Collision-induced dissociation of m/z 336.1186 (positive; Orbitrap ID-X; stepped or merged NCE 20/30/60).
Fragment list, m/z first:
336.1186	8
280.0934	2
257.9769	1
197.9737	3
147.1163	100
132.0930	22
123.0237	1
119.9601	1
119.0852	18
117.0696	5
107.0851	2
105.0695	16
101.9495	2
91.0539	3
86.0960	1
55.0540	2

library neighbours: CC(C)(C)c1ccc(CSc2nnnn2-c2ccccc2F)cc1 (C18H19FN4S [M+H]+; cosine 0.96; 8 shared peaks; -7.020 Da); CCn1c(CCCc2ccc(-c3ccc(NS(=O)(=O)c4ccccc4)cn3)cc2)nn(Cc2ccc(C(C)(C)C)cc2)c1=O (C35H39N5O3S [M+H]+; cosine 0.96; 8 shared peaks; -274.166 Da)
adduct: [M+H]+
formula: C16H21N3OS2
fragments: 147.1163 C11H15+; 132.0930 C10H12+; 119.0852 C9H11+; 117.0696 C9H9+; 91.0539 C7H7+
diagnostic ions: 91.0539 = benzyl/tropylium
smiles: CCC(=O)Nc1nnc(SCc2ccc(C(C)(C)C)cc2)s1
